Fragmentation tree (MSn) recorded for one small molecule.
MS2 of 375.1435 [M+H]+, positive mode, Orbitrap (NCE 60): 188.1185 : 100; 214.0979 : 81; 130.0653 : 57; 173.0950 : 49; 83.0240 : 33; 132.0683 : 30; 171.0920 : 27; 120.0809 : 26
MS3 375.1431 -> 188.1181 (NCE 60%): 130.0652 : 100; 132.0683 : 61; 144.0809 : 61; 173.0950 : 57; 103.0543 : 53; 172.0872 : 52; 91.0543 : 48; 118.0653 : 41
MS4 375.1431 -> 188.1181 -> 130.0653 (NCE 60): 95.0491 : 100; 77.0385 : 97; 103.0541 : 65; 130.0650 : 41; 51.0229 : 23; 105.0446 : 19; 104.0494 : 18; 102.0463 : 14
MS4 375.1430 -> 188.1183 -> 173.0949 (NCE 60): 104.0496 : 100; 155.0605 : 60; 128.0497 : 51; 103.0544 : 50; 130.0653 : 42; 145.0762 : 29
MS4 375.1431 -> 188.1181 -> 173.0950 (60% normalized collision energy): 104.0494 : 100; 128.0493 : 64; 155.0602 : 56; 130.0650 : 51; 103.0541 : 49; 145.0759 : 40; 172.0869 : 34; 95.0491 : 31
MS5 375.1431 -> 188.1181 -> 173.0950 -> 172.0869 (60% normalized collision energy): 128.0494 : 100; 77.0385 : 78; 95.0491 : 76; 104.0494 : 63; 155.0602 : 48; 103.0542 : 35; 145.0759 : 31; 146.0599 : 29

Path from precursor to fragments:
C19H18F3N4O+ -(C8H4F3NO)-> C11H14N3+ -(C2H6N2)-> C9H8N+
C19H18F3N4O+ -(C8H4F3NO)-> C11H14N3+ -(CH3)-> C10H11N3+ -(H)-> C10H10N3+
formula: C19H17F3N4O
smiles: Cc1nn(C)c(NC(=O)NCc2cc(F)c(F)c(F)c2)c1-c1ccccc1
